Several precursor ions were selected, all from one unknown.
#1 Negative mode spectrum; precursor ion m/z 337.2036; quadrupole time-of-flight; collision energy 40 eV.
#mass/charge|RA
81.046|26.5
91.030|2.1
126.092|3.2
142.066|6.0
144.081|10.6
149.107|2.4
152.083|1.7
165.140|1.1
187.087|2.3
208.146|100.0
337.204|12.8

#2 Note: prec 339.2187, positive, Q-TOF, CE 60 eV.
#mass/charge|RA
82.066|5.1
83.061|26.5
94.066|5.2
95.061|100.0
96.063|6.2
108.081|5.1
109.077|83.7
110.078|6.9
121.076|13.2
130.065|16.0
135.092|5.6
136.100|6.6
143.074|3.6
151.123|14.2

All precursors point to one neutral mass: 338.2109 from 337.2036 as [M-H]-; 338.2114 from 339.2187 as [M+H]+.
1. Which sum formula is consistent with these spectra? C20H26N4O
2. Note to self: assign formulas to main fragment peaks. from the [M+H]+ precursor, 151.123 C9H15N2+, 136.100 C8H12N2+, 130.065 C9H8N+, 95.061 C5H7N2+, 83.061 C4H7N2+
3. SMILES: Cn1cc(C(NC(=O)CCc2c[nH]c3ccccc23)C(C)(C)C)cn1
